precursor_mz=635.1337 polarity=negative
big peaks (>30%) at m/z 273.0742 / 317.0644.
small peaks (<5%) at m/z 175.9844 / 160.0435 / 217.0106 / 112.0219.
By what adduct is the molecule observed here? [2M-H]-. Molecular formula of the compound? C12H18N2O4S2. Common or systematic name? 1-[(2-ethyl-1,3-thiazol-5-yl)sulfonyl]-6-methylpiperidine-3-carboxylic acid. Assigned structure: CCc1ncc(S(=O)(=O)N2CC(C(=O)O)CCC2C)s1. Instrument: Bruker timsTOF Pro 2. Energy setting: stepped 20/40/60 eV. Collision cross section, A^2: 233.1.
